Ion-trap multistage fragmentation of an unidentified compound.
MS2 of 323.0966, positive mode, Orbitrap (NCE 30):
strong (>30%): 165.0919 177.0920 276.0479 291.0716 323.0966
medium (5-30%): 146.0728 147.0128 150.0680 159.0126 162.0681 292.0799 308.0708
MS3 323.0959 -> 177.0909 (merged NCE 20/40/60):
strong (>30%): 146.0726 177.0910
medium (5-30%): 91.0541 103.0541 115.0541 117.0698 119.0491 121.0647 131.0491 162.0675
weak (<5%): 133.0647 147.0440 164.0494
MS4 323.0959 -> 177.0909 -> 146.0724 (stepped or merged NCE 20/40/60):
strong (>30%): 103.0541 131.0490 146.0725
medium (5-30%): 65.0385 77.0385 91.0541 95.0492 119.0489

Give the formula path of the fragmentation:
C16H17ClFN2O2+ -(C5H4ClFN2)-> C11H13O2+ -(CH3O)-> C10H10O+
State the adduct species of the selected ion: [M+H]+. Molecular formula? C16H16ClFN2O2. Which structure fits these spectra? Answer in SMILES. COc1cc2c(cc1OC)CN(c1ncc(Cl)cc1F)CC2. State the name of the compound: 2-(5-chloro-3-fluoropyridin-2-yl)-6,7-dimethoxy-1,2,3,4-tetrahydroisoquinoline.
